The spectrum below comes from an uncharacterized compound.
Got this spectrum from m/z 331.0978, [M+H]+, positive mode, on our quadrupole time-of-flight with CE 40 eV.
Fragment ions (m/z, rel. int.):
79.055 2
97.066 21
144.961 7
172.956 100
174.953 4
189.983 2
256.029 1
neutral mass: 330.0902
precursor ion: C15H21Cl2N2O2+
fragments: 172.956 C7H3Cl2O+; 144.961 C6H3Cl2+; 97.066 C6H9O+
formula: C15H20Cl2N2O2
rdbe: 6
groups: amide, tertiary amine, benzene ring, aryl chloride
smiles: CN(C)C1(CNC(=O)c2ccc(Cl)c(Cl)c2)CCOCC1
